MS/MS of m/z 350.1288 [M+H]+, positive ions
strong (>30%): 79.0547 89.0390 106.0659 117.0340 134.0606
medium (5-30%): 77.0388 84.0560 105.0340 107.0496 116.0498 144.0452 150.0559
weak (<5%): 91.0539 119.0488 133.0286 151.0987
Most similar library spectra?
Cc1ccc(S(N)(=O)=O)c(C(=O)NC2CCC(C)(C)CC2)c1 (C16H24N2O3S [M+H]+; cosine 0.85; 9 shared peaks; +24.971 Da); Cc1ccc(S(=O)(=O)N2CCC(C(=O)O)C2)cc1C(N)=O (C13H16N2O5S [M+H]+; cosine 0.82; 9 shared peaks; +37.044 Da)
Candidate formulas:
C10H23NO12 (-1.4 ppm), C15H19N5O3S (+1.9 ppm), C18H15F4N3 (+3.8 ppm), C16H12FN9 (+4.5 ppm), C13H24ClF3NO2P (+8.6 ppm); 79 CHNOPSFCl formulas within 10 ppm
What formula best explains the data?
C15H19N5O3S
Formula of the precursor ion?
C15H20N5O3S+
Any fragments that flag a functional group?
105.0340 = benzoyl, 77.0388 = phenyl
Please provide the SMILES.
Cc1ccc(S(=O)(=O)N2CCCC2c2nncn2C)cc1C(N)=O
Exam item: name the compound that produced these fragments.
2-methyl-5-{[2-(4-methyl-4H-1,2,4-triazol-3-yl)pyrrolidin-1-yl]sulfonyl}benzamide
Instrument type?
Bruker timsTOF Pro 2
Energy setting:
60 eV
Collision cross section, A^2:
171.9
